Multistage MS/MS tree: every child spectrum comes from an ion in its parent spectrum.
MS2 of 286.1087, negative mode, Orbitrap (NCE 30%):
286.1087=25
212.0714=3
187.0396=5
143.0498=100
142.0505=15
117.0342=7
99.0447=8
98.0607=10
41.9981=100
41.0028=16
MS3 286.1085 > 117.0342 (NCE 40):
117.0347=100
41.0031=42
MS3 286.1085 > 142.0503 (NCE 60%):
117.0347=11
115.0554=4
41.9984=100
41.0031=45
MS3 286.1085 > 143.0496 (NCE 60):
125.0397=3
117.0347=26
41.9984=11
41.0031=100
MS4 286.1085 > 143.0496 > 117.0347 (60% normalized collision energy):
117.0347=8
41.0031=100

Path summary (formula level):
C16H16NO4- -(C10H8O)-> C6H8NO3-
C16H16NO4- -(C6H9NO3)-> C10H7O- -(C2H2)-> C8H5O-
{"adduct": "[M-H]-", "formula": "C16H17NO4", "smiles": "O=C(O)CCCCNC(=O)c1occc1-c1ccccc1"}
